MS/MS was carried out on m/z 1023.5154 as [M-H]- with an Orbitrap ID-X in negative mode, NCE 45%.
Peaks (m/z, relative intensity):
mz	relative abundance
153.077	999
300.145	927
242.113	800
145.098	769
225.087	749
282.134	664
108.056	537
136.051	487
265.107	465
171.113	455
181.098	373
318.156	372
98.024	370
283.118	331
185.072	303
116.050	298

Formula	C50H68N14O10
Class	Amino acids, peptides, and analogues
Name	Bremelanotide
Smiles	CCCCC(NC(C)=O)C(=O)NC1CC(=O)NCCCCC(C(=O)O)NC(=O)C(Cc2c[nH]c3ccccc23)NC(=O)C(CCCN=C(N)N)NC(=O)C(Cc2ccccc2)NC(=O)C(Cc2cnc[nH]2)NC1=O
